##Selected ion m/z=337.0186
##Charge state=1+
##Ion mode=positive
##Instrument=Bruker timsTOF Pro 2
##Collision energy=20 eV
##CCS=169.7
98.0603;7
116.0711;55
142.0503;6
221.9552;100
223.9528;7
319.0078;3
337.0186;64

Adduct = [M+H]+
Formula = C14H13BrN2O3
Smiles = O=C(O)C1CCN(C(=O)c2c[nH]c3ccc(Br)cc23)C1
